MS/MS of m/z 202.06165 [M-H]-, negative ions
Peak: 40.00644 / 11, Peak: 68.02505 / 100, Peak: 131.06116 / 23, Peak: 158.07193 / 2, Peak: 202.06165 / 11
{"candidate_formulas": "C7H13ClF3N (+0.3 ppm), C5H10ClN7 (+1.5 ppm), C10H9N3O2 (-2.7 ppm); 4 CHNOPSFCl formulas within 5 ppm", "formula": "C10H9N3O2", "fragments": "68.02505 C2H2N3-", "smiles": "O=C(O)c1ccccc1Cn1cncn1", "instrument": "Orbitrap ID-X", "collision_energy": "stepped or merged NCE 15/20/60"}
